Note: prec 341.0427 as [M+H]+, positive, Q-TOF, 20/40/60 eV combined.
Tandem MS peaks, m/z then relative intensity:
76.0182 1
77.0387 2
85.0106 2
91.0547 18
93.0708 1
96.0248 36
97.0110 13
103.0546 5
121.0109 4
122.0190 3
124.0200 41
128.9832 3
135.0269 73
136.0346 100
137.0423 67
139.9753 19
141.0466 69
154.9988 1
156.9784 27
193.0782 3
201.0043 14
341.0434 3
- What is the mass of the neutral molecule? 340.0352
- What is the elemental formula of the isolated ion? C14H14FN2O3S2+
- Fragmentation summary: 201.0043 C8H9O2S2+; 141.0466 C6H6FN2O+; 139.9753 C6H4S2+; 137.0423 C8H9S+; 136.0346 C8H8S+; 124.0200 C6H3FNO+; 97.0110 C5H5S+; 96.0248 C5H3FN+
- Formula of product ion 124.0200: C6H3FNO+
- Lost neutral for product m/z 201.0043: C6H5FN2O
- Empirical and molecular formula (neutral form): C14H13FN2O3S2
- Double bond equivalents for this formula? 9
- Key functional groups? amide, pyridine, thiophene, aryl fluoride
- Common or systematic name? 5-fluoro-N-[(2S,4S)-2-methyl-1,1-dioxo-2H,3H,4H-1lambda6-thieno[2,3-b]thiopyran-4-yl]pyridine-2-carboxamide
- Compound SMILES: CC1CC(NC(=O)c2ccc(F)cn2)c2ccsc2S1(=O)=O
